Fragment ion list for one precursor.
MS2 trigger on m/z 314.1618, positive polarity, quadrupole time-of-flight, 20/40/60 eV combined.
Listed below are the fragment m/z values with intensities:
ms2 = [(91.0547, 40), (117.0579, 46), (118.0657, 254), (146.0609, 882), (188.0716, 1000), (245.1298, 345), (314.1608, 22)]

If [M+H]+ is correct, the neutral compound is 314.1618 - 1.0073 = 313.1545 Da.
Accurate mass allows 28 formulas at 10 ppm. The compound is C16H19N5O2 (+2.1 ppm, 10 rings plus double bonds).
MS2 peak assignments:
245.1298 C14H17N2O2+, loss of C2H3N3
188.0716 C11H10NO2+, loss of C5H10N4
146.0609 C9H8NO+, loss of C7H12N4O
118.0657 C8H8N+, loss of C8H12N4O2
117.0579 C8H7N+, loss of C8H13N4O2
Annotation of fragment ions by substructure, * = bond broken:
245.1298 *CCCNC(=O)c1ccc2c(c1)CCN2C(C)=O
188.0716 *C(=O)c1ccc2c(c1)CCN2C(C)=O
118.0657 *c1ccc2c(c1)CCN2*
117.0579 *c1ccc2c(c1)CCN2*
Solution: 1-acetyl-N-[3-(1H-1,2,4-triazol-1-yl)propyl]-2,3-dihydro-1H-indole-5-carboxamide (C16H19N5O2), SMILES CC(=O)N1CCc2cc(C(=O)NCCCn3cncn3)ccc21.
